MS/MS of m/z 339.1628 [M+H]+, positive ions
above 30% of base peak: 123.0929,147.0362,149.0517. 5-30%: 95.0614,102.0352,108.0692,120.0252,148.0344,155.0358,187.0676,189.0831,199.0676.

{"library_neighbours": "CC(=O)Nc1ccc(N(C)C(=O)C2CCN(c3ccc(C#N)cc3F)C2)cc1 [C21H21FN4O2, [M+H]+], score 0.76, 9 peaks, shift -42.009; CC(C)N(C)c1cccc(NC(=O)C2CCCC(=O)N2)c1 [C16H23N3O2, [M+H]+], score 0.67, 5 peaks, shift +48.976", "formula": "C19H19FN4O", "precursor_ion": "C19H20FN4O+", "fragments": "189.0831 C11H10FN2+, 149.0517 C8H6FN2+, 147.0362 C8H4FN2+", "smiles": "CCN(C(=O)C1CCN(c2ccc(C#N)cc2F)C1)c1ccncc1", "instrument": "Bruker timsTOF Pro 2", "collision_energy": "60 eV", "ccs": "181.2"}
